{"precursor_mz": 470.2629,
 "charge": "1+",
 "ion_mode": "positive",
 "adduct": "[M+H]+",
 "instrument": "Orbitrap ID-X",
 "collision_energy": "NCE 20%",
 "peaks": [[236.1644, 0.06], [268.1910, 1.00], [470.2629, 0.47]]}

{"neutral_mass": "469.2552", "candidate_formulas": "C19H40FN5O3S2 (-0.1 ppm), C24H34F3N3O3 (+0.8 ppm), C22H31N9O3 (+1.4 ppm), C14H35F4N9O2S (-3.1 ppm); 56 CHNOPSFCl formulas within 5 ppm", "formula": "C24H34F3N3O3", "fragments": "268.1910 C15H26NO3+; 236.1644 C14H22NO2+", "class": "Carboxylic acids and derivatives / Amino acids, peptides, and analogues", "smiles": "COC1COCCC1NC1CCC(C(=O)N2CCc3ncc(C(F)(F)F)cc3C2)(C(C)C)C1"}
